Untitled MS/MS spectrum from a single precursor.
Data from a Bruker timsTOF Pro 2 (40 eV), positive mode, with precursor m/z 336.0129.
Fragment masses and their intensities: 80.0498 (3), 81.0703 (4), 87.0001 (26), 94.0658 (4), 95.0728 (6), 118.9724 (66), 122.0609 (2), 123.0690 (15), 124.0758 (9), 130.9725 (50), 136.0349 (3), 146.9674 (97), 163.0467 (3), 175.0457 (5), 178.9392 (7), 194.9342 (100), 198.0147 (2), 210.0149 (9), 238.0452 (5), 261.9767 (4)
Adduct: [M+H]+
Neutral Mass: 335.0053
Fragments: 194.9342 C5H4ClO2S2+; 130.9725 C5H4ClS+; 118.9724 C4H4ClS+
Formula: C12H14ClNO4S2
Smiles: Cc1cc(S(=O)(=O)N2C3CCC2C(C(=O)O)C3)sc1Cl
